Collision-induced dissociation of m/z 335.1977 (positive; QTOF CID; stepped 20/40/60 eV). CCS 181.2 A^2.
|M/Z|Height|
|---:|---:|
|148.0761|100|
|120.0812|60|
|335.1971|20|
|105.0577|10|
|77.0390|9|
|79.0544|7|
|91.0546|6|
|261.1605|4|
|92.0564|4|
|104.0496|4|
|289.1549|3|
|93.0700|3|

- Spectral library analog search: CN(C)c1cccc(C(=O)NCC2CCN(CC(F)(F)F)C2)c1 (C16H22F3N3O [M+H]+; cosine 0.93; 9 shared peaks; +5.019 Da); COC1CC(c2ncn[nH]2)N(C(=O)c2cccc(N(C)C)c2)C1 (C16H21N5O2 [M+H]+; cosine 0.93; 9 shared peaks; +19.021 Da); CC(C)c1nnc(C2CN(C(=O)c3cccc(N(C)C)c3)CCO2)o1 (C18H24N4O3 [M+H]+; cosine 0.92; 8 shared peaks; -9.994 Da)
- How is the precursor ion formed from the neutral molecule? [M+H]+
- Composition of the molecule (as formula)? C18H26N2O4
- Main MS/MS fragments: 261.1605 C15H21N2O2+; 148.0761 C9H10NO+; 120.0812 C8H10N+; 105.0577 C7H7N+; 104.0496 C7H6N+; 91.0546 C7H7+; 79.0544 C6H7+; 77.0390 C6H5+
- Substructure-indicative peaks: 77.0390 = phenyl
- Known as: ethyl 2-{1-[3-(dimethylamino)phenyl]-N-[(oxolan-2-yl)methyl]formamido}acetate
- Structure, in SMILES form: CCOC(=O)CN(CC1CCCO1)C(=O)c1cccc(N(C)C)c1
